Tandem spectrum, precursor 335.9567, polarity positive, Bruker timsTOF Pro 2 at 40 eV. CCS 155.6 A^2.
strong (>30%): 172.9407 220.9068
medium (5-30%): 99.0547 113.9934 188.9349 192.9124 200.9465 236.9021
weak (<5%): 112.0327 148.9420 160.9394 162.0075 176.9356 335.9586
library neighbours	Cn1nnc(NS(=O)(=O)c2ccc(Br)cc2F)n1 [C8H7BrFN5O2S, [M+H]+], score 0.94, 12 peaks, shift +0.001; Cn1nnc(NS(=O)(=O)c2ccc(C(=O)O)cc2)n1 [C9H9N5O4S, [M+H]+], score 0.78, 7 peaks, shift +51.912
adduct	[M+H]+
formula	C8H7BrFN5O2S
smiles	Cn1nnc(NS(=O)(=O)c2ccc(F)cc2Br)n1
